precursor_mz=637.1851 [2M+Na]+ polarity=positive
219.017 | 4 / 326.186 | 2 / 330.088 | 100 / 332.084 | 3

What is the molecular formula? C16H18ClNO3
Instrument: Bruker timsTOF Pro 2
CE: 40 eV
CCS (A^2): 243.0
